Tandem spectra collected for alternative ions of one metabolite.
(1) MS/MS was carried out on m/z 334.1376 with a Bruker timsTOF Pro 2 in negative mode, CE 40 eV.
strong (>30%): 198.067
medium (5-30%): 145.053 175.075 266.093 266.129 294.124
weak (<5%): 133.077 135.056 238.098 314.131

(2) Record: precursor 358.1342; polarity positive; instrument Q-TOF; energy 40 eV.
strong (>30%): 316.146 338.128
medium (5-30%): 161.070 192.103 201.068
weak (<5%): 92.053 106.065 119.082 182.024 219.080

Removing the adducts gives 335.1449 from 334.1376 as [M-H]-, 335.1450 from 358.1342 as [M+Na]+.
Formula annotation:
C17H19F2N3O2
What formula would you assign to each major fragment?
from the [M-H]- precursor, 314.131 C17H17FN3O2-, 294.124 C17H16N3O2-, 266.129 C16H16N3O-, 266.093 C15H12N3O2-, 198.067 C11H8N3O-
Top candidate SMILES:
c1cc(-n2[nH]c(C(=O)N3CCCCC3C(F)F)cc2=O)ccc1C
